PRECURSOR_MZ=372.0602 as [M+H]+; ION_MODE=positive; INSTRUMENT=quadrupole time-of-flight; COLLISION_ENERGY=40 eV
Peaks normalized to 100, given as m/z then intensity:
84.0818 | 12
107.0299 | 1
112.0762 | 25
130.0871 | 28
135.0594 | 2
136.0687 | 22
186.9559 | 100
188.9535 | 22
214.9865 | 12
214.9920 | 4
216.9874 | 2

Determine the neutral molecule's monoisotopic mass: 371.0532. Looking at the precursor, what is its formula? C16H20BrFNO3+. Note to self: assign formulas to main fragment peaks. 186.9559 C7H5BrF+; 130.0871 C6H12NO2+; 112.0762 C6H10NO+. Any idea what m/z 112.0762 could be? C6H10NO+. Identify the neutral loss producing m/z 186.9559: C9H15NO3. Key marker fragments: 84.0818 = tetrahydropyridinium (piperidine type). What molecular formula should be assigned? C16H19BrFNO3. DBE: 7. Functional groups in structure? carboxylic acid; amide; benzene ring; piperidine; aryl fluoride; aryl bromide. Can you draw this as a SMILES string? CC(Cc1ccc(F)c(Br)c1)C(=O)N1CCCC(C(=O)O)C1.
